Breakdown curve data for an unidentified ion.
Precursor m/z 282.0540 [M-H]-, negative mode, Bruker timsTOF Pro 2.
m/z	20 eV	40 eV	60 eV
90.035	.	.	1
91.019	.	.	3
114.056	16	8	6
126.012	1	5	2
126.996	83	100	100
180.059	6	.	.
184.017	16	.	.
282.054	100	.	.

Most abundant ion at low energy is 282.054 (C13H13ClNO4-); at high energy it is 126.996 (C6H4ClO-).
Main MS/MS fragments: 184.017 C8H7ClNO2-, 126.996 C6H4ClO-, 114.056 C5H8NO2-
From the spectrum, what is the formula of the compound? C13H14ClNO4
Tentative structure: O=C(O)C1CCN(C(=O)COc2ccccc2Cl)C1
